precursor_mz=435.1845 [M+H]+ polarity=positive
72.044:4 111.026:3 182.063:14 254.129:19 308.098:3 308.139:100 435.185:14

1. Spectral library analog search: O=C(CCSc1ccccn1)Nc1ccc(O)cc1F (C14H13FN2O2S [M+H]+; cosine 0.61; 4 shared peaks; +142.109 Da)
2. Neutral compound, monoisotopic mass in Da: 434.1776
3. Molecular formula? C24H26N4O2S
4. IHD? 14
5. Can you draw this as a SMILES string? CC(C)c1ccc(-c2cc3c(=O)n(CCC(=O)NCCc4cccs4)ccn3n2)cc1
6. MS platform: Orbitrap ID-X
7. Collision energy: NCE 20
